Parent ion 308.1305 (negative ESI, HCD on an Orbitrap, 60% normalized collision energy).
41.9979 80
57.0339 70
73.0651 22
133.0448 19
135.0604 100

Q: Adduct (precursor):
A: [M-H]-
Q: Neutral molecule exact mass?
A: 309.1376
Q: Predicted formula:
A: C16H20FNO4
Q: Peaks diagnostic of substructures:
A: 41.9979 = cyanate
Q: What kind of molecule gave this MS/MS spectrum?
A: Phenylpyrrolidines
Q: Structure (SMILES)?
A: CC(C)(C)OC(=O)N1CC(C(=O)O)C(c2cccc(F)c2)C1
